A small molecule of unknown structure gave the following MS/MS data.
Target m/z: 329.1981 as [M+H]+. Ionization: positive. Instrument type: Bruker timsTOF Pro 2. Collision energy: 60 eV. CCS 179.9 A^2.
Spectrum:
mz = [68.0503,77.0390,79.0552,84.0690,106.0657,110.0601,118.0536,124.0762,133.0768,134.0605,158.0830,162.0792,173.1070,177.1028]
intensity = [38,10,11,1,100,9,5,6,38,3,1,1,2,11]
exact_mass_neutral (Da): 328.1899
Formula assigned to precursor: C18H25N4O2+
Label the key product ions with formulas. 177.1028 C10H13N2O+, 133.0768 C8H9N2+, 106.0657 C7H8N+, 77.0390 C6H5+, 68.0503 C4H6N+
Note: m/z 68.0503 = C4H6N+
Lost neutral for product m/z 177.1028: C8H12N2O
Neutral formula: C18H24N4O2
Degree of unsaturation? 9
Groups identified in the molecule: amide, tertiary amine, pyridine, piperazine
Structure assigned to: 1-[(3,5-dimethyl-1,2-oxazol-4-yl)methyl]-4-(4-ethylpyridine-2-carbonyl)piperazine
Deduced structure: CCc1ccnc(C(=O)N2CCN(Cc3c(C)noc3C)CC2)c1
